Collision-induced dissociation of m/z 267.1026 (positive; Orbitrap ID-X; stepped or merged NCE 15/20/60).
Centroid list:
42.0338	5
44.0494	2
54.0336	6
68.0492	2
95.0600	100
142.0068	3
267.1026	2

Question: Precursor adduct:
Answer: [M+H]+
Question: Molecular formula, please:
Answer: C10H14N6OS
Question: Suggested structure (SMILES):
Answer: Cc1nnc(NC(=O)N(C)Cc2cnn(C)c2)s1
